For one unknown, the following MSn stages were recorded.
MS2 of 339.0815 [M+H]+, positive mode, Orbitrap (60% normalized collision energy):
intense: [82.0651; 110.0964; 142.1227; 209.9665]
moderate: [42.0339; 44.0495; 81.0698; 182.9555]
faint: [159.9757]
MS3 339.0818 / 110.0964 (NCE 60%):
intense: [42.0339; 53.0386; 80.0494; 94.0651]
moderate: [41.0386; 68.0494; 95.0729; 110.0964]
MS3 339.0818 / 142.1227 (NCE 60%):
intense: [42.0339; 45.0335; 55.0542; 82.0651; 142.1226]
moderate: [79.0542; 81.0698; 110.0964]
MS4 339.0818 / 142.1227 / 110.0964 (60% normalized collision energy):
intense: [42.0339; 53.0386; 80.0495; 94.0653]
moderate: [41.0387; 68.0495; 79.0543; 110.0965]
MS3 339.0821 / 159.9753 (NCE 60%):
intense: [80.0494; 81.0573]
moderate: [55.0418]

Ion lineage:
C14H20BrN4O+, minus C7H8BrN3O gives C7H12N+
C14H20BrN4O+, minus C6H4BrN3 gives C8H16NO+, minus CH4O gives C7H12N+
1. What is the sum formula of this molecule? C14H19BrN4O
2. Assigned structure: COCC1(CNc2ncc(Br)cc2C#N)CCNCC1
